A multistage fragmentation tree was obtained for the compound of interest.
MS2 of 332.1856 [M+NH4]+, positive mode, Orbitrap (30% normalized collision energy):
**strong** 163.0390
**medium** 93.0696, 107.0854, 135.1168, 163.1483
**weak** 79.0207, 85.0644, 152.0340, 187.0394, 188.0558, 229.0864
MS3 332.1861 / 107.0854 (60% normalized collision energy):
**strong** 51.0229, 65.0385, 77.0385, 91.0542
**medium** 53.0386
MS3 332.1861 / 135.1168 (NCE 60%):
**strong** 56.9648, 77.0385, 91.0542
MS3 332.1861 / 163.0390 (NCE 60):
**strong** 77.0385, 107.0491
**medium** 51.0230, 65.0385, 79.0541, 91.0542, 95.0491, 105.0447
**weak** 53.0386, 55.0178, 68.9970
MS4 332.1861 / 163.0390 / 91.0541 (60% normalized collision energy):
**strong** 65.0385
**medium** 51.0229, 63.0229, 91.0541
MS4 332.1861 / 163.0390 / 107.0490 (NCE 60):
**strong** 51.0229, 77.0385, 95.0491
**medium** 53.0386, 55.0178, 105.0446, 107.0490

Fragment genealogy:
C19H26NO4+, minus C11H15NO4 gives C8H11+
C19H26NO4+, minus C9H11NO4 gives C10H15+
C19H26NO4+, minus C10H19NO gives C9H7O3+, minus C2O2 gives C7H7O+
Q: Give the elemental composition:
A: C19H22O4
Q: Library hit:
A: Anisocoumarin h
Q: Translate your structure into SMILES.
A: c1(=O)ccc2ccc(OCC=C(C)CC(O)C=C(C)C)cc2o1
